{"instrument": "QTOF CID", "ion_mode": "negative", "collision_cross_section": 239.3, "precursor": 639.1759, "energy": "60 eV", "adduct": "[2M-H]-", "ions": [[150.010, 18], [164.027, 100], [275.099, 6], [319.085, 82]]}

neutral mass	320.0928
formula	C16H17ClN2O3
name	1-(3-chloro-1-methyl-1H-indole-2-carbonyl)piperidine-4-carboxylic acid
smiles	c1ccc2c(Cl)c(C(=O)N3CCC(C(=O)O)CC3)n(C)c2c1
